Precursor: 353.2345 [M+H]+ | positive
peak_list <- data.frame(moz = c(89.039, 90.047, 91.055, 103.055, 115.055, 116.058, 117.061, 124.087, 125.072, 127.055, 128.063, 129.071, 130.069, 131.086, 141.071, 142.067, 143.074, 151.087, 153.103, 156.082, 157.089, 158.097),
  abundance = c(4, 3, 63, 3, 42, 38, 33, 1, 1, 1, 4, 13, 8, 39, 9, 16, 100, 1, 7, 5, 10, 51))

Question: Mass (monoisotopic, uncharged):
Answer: 352.2263
Question: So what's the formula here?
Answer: C21H28N4O
Question: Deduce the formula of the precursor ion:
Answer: C21H29N4O+
Question: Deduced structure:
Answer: C1CC(c2nnc(CC)o2)C(C)N(Cc2ccccc2C(C)(C)C#N)C1
Question: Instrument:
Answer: Bruker timsTOF Pro 2
Question: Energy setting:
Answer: 60 eV
Question: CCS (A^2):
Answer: 189.5
